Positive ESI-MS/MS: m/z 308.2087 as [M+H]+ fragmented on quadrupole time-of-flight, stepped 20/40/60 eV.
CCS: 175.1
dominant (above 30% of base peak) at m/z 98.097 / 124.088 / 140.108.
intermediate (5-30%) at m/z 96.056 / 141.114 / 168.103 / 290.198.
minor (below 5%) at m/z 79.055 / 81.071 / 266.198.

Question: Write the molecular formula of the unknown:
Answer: C15H25N5O2
Question: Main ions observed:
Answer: 290.198 C15H24N5O+, 168.103 C9H14NO2+, 141.114 C6H13N4+, 140.108 C8H14NO+, 124.088 C6H10N3+, 98.097 C6H12N+, 96.056 C4H6N3+, 81.071 C6H9+
Question: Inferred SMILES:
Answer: CCn1nc(C)c(CNC(=O)C(CC2CCC2)NC(C)=O)n1
